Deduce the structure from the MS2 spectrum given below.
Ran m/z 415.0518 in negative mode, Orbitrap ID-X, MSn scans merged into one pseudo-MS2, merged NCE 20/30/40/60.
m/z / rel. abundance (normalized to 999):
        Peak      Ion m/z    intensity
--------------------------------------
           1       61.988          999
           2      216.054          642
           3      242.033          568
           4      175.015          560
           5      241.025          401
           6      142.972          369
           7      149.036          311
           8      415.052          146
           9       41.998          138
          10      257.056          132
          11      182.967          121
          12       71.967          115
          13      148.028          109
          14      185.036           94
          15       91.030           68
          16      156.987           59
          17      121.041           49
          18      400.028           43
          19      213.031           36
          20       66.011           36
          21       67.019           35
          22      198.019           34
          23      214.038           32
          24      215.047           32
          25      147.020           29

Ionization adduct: [M-H]-
Which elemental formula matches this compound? C20H17ClN2O4S
What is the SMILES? COc1ccc(NC(=O)c2ccco2)cc1NC(=O)CSc1ccc(Cl)cc1
